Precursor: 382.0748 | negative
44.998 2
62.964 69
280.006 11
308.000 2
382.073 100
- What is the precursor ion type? [M-H]-
- Proposed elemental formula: C15H24Cl2NO4P
- Identify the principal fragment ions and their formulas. 280.006 C10H13Cl2NO2P-, 62.964 O2P-
- The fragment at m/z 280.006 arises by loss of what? C5H10O2
- Can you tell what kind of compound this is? Benzene and substituted derivatives / Halobenzenes
- Please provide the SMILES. CCOC(OCC)P(=O)(O)CCCNCc1ccc(Cl)c(Cl)c1
- Which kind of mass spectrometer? Orbitrap ID-X, MSn scans merged into one pseudo-MS2
- Energy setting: NCE 20/40/45/60 merged
